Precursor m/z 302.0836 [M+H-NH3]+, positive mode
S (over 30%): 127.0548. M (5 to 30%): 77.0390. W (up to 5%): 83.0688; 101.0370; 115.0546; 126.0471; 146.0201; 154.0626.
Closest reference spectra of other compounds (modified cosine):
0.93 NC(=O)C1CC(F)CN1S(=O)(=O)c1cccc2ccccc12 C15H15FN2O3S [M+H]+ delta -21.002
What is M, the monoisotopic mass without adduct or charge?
318.1038
Possible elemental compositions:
C16H18N2O3S (-3.0 ppm), C10H17F3N2O6 (-3.1 ppm), C10H24FN2O2PS2 (+8.8 ppm); 66 CHNOPSFCl formulas within 10 ppm
Top-ranked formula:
C16H18N2O3S
Structurally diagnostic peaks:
77.0390 = phenyl
Which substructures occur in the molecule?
amide; sulfonamide; benzene ring; piperidine
Candidate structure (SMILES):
NC(=O)C1CCN(S(=O)(=O)c2cccc3ccccc23)CC1
Which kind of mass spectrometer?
Bruker timsTOF Pro 2
CE:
60 eV
Collision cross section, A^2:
160.7
